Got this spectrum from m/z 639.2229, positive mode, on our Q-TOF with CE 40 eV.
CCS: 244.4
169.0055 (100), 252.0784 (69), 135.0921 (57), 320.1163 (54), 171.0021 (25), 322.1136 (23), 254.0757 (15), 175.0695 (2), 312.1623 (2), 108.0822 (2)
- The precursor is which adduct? [2M+H]+
- Which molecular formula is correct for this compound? C16H18ClN3O2
- Putative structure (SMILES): c1cc(Cl)c(OC)cc1C(=O)N1CCCCC1c1cn[nH]c1
